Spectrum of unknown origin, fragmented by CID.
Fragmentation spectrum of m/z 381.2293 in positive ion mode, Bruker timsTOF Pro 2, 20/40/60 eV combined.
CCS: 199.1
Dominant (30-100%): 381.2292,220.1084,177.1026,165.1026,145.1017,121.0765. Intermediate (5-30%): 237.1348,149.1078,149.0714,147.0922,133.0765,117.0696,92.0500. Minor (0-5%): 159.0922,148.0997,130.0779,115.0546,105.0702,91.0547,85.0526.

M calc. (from [M+H]+): 381.2293 - 1.0073 = 380.2220 Da
Mass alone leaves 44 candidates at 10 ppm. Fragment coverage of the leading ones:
C19H29FN4O3 -0.9 ppm, 98%
C22H28N4O2 +2.1 ppm, 98%
C20H33N2O3P -2.3 ppm, 77%
C19H32N4O2S -6.8 ppm, 98%
Result: C22H28N4O2 (+2.1 ppm, RDBE 11). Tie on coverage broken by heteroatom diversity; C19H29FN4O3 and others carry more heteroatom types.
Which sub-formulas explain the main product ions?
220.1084 C11H14N3O2+, loss of C11H15N
177.1026 C10H13N2O+, loss of C12H16N2O
165.1026 C9H13N2O+, loss of C13H16N2O
149.1078 C9H13N2+, loss of C13H16N2O2
149.0714 C8H9N2O+, loss of C14H20N2O
145.1017 C11H13+, loss of C11H16N4O2
133.0765 C8H9N2+, loss of C14H20N2O2
121.0765 C7H9N2+, loss of C15H20N2O2
92.0500 C6H6N+, loss of C16H23N3O2
Which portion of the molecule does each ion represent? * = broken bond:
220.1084 *C(=O)NCc1cccnc1N1CCOCC1
177.1026 *Cc1cccnc1N1CCOCC1
165.1026 *c1cccnc1N1CCOCC1
145.1017 *C1CC(C)(C)c2ccccc21
Name: 3-(3,3-dimethyl-2,3-dihydro-1H-inden-1-yl)-1-{[2-(morpholin-4-yl)pyridin-3-yl]methyl}urea; Formula: C22H28N4O2; SMILES: CC1(C)CC(NC(=O)NCc2cccnc2N2CCOCC2)c2ccccc21
